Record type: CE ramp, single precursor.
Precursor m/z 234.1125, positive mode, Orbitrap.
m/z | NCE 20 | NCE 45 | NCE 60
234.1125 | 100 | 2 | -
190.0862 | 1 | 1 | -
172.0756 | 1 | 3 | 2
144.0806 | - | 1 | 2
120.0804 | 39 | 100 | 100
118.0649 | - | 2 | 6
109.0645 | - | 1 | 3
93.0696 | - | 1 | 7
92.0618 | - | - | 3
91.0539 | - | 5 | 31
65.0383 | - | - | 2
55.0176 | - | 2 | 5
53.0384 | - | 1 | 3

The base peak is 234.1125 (C13H16NO3+) when the collision energy is low and 120.0804 (C8H10N+) when it is high.
adduct	[M+H]+
fragments	120.0804 C8H10N+; 91.0539 C7H7+
formula	C13H15NO3
smiles	Cc1ccccc1N1CC(C(=O)O)CCC1=O
